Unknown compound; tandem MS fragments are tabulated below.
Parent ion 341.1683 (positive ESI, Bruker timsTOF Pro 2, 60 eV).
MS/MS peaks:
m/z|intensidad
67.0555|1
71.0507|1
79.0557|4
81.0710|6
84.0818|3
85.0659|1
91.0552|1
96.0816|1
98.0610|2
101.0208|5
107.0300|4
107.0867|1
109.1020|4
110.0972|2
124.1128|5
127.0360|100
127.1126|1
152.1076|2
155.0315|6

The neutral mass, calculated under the [M+H]+ assumption, is 341.1683 - 1.0073 = 340.1610 Da.
There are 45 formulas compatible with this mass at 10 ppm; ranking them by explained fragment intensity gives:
C14H23F3N2O4 +0.1 ppm, 100%
C17H22F2N2O3 +3.5 ppm, 100%
C10H19F3N8O2 +8.0 ppm, 100%
C17H22F2N2O3 or C14H23F3N2O4? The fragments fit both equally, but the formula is C17H22F2N2O3 (+3.5 ppm, RDBE 7).
Consistent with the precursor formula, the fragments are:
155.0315 C8H5F2O+, loss of C9H18N2O2
127.0360 C7H5F2+, loss of C10H18N2O3
124.1128 C8H14N+, loss of C9H9F2NO3
109.1020 C8H13+, loss of C9H10F2N2O3
101.0208 C5H3F2+, loss of C12H20N2O3
84.0818 C5H10N+, loss of C12H13F2NO3
81.0710 C6H9+, loss of C11H14F2N2O3
Fragment-to-structure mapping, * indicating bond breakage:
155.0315 *C1COc2cc(F)cc(F)c21
Conclusion: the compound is O=C(NCCCC1CCCCO1)NC1COc2cc(F)cc(F)c21, formula C17H22F2N2O3.
